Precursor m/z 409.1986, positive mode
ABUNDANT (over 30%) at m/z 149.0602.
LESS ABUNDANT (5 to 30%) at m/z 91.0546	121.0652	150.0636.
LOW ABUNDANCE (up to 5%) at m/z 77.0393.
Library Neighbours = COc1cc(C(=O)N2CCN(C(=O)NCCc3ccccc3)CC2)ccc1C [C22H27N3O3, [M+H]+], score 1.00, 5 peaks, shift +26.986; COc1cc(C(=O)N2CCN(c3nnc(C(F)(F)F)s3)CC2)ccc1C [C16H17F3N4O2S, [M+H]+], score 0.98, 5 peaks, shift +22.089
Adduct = [M+H]+
Formula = C21H24N6O3
Precursor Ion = C21H25N6O3+
Diagnostic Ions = 77.0393 = phenyl
Groups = amide; methoxy; benzene ring; piperazine; pyrimidine
Name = 1-{5,7-dimethyl-[1,2,4]triazolo[1,5-a]pyrimidine-2-carbonyl}-4-(3-methoxy-4-methylbenzoyl)piperazine
Smiles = COc1cc(C(=O)N2CCN(C(=O)c3nc4nc(C)cc(C)n4n3)CC2)ccc1C
Instrument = Bruker timsTOF Pro 2
Collision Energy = 40 eV
Ccs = 201.8
